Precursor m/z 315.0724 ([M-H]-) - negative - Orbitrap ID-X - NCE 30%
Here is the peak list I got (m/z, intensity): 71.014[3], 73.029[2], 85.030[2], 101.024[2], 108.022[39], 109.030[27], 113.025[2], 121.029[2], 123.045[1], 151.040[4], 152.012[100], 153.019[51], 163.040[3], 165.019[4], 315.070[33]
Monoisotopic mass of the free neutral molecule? 316.0794
Formula, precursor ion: C13H15O9-
Which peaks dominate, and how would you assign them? 153.019 C7H5O4-; 152.012 C7H4O4-; 108.022 C6H4O2-
Suggest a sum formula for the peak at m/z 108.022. C6H4O2-
What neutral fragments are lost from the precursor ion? C6H10O5 (an anhydrohexose) to 153.019
Notable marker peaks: 113.025 = hexuronic-acid or hexose ring fragment
What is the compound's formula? C13H16O9
Sum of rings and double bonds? 6
Class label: Carbohydrates and carbohydrate conjugates
Identify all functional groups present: carboxylic acid, phenol, alcohol, glycoside, benzene ring
Structure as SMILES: OC1C(O)C(CO)OC(Oc2ccc(O)c(C(=O)O)c2)C1O
